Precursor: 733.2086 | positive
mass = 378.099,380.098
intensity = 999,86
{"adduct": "[2M+Na]+", "neutral_mass": "355.1090", "formula": "C16H21NO6S", "precursor_ion": "C32H42N2NaO12S2+", "fragments": "378.099 C16H21NNaO6S+", "instrument": "Bruker timsTOF Pro 2", "collision_energy": "40 eV", "ccs": "275.8"}
